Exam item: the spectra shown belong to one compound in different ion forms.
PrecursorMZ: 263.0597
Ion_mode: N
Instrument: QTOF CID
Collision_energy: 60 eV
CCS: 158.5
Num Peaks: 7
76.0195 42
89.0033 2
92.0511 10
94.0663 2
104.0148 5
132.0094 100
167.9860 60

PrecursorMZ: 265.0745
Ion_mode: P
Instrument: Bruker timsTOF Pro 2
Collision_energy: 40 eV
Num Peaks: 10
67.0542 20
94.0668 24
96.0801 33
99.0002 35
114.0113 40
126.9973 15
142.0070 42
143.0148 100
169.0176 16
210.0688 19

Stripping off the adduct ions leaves 264.0670 from 263.0597 as [M-H]-; 264.0672 from 265.0745 as [M+H]+.
Formula	C13H13ClN2O2
Fragments	from the [M+H]+ precursor, 142.0070 C6H5ClNO+, 114.0113 C5H5ClN+, 99.0002 C5H4Cl+, 96.0801 C6H10N+, 94.0668 C6H8N+
Smiles	N#CC1(C(=O)Nc2ccc(Cl)cc2O)CCCC1
